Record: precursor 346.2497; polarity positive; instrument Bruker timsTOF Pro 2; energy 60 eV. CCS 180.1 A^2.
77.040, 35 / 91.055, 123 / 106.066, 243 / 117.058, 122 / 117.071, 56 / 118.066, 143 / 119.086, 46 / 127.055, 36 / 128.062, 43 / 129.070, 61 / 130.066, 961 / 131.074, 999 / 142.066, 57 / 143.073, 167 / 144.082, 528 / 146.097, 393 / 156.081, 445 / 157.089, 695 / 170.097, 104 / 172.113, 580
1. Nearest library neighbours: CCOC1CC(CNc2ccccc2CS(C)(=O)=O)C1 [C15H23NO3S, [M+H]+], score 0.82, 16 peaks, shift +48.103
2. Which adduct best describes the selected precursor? [M+H]+
3. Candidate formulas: C17H32FN3O3 (-1.0 ppm), C20H31N3O2 (+2.3 ppm), C19H36ClNO2 (-3.0 ppm), C15H29F2N7 (-8.2 ppm), C17H32F5N (-8.9 ppm); 14 CHNOPSFCl formulas within 10 ppm
4. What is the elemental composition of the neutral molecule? C20H31N3O2
5. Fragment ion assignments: 172.113 C12H14N+; 157.089 C11H11N+; 144.082 C10H10N+; 131.074 C9H9N+; 130.066 C9H8N+
6. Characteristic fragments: 91.055 = benzyl/tropylium
7. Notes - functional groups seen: amide, tertiary amine, aniline nitrogen, benzene ring, piperidine, morpholine
8. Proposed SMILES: CC(=O)N1CCC(Nc2ccccc2CN2CC(C)OC(C)C2)CC1
9. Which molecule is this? 1-[4-({2-[(2,6-dimethylmorpholin-4-yl)methyl]phenyl}amino)piperidin-1-yl]ethan-1-one
